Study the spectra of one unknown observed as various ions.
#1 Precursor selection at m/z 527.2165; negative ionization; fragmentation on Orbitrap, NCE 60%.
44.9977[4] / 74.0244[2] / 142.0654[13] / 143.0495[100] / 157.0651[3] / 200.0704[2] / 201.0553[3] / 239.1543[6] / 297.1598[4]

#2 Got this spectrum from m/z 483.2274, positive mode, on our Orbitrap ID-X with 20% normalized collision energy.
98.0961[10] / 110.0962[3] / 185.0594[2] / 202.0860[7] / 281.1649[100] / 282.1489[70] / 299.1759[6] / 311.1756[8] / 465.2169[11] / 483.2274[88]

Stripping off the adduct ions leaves 482.2183 from 527.2165 as [M+HCOO]-; 482.2201 from 483.2274 as [M+H]+.
Q: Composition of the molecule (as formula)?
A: C30H30N2O4
Q: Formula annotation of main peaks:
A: from the [M+HCOO]- precursor, 297.1598 C18H21N2O2-, 239.1543 C16H19N2-, 143.0495 C10H7O-
Q: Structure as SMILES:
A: O=C(COc1ccc2ccccc2c1)NC1CCCCC1NC(=O)COc1ccc2ccccc2c1
